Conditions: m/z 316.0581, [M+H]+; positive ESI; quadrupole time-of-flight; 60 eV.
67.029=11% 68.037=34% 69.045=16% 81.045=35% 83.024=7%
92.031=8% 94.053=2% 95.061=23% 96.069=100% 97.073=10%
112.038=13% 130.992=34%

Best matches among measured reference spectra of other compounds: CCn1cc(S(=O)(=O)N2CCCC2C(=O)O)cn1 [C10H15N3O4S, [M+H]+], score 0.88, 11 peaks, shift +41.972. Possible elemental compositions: C9H12F3N3O4S (+2.4 ppm), C12H11F2N3O3S (+6.0 ppm), C13H4F3N7 (+8.9 ppm), C9H9F4N3O5 (+9.5 ppm); 73 CHNOPSFCl formulas within 10 ppm. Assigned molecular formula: C9H12F3N3O4S. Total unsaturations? 4. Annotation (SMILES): CCn1cc(S(=O)(=O)NC(CC(F)(F)F)C(=O)O)cn1.
